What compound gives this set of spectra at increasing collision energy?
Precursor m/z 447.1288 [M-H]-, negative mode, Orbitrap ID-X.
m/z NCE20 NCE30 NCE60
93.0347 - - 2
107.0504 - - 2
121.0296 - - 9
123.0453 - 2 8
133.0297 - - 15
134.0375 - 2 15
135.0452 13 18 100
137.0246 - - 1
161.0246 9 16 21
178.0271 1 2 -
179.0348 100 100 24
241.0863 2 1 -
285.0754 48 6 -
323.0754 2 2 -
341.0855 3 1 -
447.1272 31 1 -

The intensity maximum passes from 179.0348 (C9H7O4-) at low energy to 135.0452 (C8H7O2-) at high energy.
Fragments	285.0754 C16H13O5-, 179.0348 C9H7O4-, 161.0246 C9H5O3-, 135.0452 C8H7O2-, 134.0375 C8H6O2-, 133.0297 C8H5O2-
Formula	C22H24O10
Class	Organooxygen compounds / Carbohydrates and carbohydrate conjugates
Np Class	Shikimates and Phenylpropanoids > Phenylpropanoids (C6-C3)
Smiles	O=C(C=Cc1ccc(O)c(O)c1)OCc1ccccc1OC1OC(CO)C(O)C(O)C1O
Name	populoside
